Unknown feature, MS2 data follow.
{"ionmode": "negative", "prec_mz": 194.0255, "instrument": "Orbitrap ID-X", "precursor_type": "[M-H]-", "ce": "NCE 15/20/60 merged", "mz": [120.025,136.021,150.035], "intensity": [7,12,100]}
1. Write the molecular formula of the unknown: C9H6FNO3
2. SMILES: O=C(O)Cc1noc2ccc(F)cc12
